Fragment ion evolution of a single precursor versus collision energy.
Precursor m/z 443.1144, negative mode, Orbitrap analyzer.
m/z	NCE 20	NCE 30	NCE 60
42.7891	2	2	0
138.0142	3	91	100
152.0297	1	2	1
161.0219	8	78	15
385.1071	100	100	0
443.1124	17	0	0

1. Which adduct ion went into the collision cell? [M-H]-
2. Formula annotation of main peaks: 161.0219 C7H4F3O-; 138.0142 C7H6OS-
3. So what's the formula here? C21H23F3O5S
4. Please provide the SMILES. C(F)(F)(F)c1ccc(OCC(CSc2ccc(OCC(=O)O)c(C)c2)OCC)cc1
5. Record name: Seladelpar
